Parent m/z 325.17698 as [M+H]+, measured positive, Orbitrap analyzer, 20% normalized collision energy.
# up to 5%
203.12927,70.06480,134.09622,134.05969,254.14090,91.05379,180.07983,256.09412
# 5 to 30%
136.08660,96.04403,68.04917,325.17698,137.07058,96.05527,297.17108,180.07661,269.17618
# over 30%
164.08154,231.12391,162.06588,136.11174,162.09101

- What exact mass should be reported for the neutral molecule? 324.1699
- Composition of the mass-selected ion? C17H21N6O+
- Give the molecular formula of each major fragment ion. 231.12391 C12H15N4O+; 162.09101 C10H12NO+; 162.06588 C8H8N3O+; 136.11174 C9H14N+; 96.04403 C5H6NO+; 68.04917 C4H6N+
- Can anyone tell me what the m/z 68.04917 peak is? C4H6N+
- Which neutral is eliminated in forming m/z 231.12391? C5H6N2
- Chemical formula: C17H20N6O
- rdbe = 11
- Key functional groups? amide, pyrrolidine, pyrazole
- Proposed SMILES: n1nc(C(=O)N2CC3C4C=CC(C4)C3C2)c(C)n1-c1cnn(C)c1
